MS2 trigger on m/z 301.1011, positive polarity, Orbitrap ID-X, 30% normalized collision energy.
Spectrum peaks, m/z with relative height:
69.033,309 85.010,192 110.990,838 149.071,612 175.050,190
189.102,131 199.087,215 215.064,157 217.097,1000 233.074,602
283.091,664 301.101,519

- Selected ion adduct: [M+H]+
- Formula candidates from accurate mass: C16H13F5 (+0.3 ppm), C10H15F3N2O5 (+1.7 ppm), C13H17FN2O3S (-1.9 ppm), C16H16N2O2S (+1.9 ppm); 23 CHNOPSFCl formulas within 5 ppm
- Elemental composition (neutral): C16H16N2O2S
- Assigned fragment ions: 283.091 C16H15N2OS+, 217.097 C12H13N2O2+, 110.990 C5H3OS+
- Present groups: amide, benzene ring, thiophene
- Which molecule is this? N-{3-[(cyclopropylcarbonyl)amino]-2-methylphenyl}thiophene-2-carboxamide
- Inferred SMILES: Cc1c(NC(=O)c2cccs2)cccc1NC(=O)C1CC1
